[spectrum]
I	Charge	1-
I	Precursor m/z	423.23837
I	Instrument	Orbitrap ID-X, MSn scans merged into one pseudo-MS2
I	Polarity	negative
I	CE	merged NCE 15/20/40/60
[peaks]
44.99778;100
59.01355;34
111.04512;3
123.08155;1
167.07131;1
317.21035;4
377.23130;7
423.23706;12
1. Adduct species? [M+HCOO]-
2. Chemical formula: C22H34O5
3. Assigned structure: CC(=O)OC1CC(C)C(O)(CCC2=CC(=O)OC2)C2(C)CCCC(C)(C)C12
4. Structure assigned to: vitexilactone
5. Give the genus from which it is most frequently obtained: Vitex
